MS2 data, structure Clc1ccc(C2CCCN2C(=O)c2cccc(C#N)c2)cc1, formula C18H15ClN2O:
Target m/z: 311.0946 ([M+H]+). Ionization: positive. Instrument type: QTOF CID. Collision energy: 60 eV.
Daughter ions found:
mz:130.0776 int:197 C10H10+; mz:130.0406 int:112; mz:130.0291 int:254 C8H4NO+; mz:129.0703 int:387 C10H9+; mz:128.0625 int:218 C10H8+; mz:127.0548 int:87 C10H7+; mz:125.0157 int:285 C7H6Cl+; mz:115.0546 int:275 C9H7+; mz:102.0342 int:999 C7H4N+; mz:89.0392 int:49 C7H5+; mz:75.0233 int:70 C6H3+
